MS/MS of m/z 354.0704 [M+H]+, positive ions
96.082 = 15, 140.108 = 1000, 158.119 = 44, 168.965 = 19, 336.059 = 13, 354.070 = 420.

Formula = C16H20BrNO3
Fragments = 158.119 C8H16NO2+, 140.108 C8H14NO+
Smiles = O=C(O)CCC1CCCN(C(=O)Cc2cccc(Br)c2)C1
Instrument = Bruker timsTOF Pro 2
Collision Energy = 20 eV
Ccs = 169.9
